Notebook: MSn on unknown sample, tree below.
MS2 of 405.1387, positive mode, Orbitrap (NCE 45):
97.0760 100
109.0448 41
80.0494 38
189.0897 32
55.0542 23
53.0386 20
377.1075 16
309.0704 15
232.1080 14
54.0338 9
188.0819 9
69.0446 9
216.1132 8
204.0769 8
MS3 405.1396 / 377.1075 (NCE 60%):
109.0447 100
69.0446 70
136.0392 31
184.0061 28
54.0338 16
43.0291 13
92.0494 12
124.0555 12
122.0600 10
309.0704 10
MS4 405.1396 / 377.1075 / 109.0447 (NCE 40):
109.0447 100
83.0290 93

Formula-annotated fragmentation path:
C19H22FN4O3S+, minus C2H4 gives C17H18FN4O3S+, minus C10H12N4O3S gives C7H6F+
Which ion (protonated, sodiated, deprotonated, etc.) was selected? [M+H]+. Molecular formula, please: C19H21FN4O3S. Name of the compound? 5-(5-CYCLOBUTYL-1,3,4-OXADIAZOL-2-YL)-N-[(2-FLUOROPHENYL)METHYL]-2,4-DIMETHYL-1H-PYRROLE-3-SULFONAMIDE. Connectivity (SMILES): Cc1[nH]c(-c2nnc(C3CCC3)o2)c(C)c1S(=O)(=O)NCc1ccccc1F.
